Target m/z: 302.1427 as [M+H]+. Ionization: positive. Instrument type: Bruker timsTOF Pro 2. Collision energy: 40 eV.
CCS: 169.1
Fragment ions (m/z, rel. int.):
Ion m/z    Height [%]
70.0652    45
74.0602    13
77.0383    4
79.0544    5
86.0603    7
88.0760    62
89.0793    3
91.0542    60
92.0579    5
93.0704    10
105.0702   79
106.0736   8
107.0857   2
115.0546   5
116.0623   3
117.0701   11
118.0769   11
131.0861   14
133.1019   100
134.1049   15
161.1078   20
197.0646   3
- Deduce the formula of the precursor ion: C14H24NO4S+
- Assign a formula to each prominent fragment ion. 133.1019 C10H13+, 131.0861 C10H11+, 88.0760 C4H10NO+, 74.0602 C3H8NO+, 70.0652 C4H8N+
- Deduce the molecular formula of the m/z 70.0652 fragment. C4H8N+
- Identify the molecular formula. C14H23NO4S
- RDBE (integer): 4
- Which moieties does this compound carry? alcohol; sulfonamide; benzene ring
- Output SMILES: CC(C)(C)c1ccc(S(=O)(=O)N(CCO)CCO)cc1
